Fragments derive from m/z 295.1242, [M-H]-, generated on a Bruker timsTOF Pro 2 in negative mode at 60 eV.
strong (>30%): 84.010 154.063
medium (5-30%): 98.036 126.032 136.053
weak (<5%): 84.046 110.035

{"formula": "C13H20N4O2S", "smiles": "C1CC(O)CN1C(=O)Nc1nnc(C2CCCCC2)s1"}
